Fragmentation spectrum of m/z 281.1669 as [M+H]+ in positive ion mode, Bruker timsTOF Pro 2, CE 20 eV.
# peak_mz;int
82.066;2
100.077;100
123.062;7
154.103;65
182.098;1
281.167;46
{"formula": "C15H21FN2O2", "smiles": "CC1OCCNC1C(=O)N(C)CCc1ccc(F)cc1", "name": "(2R,3S)-N-[2-(4-fluorophenyl)ethyl]-N,2-dimethylmorpholine-3-carboxamide"}
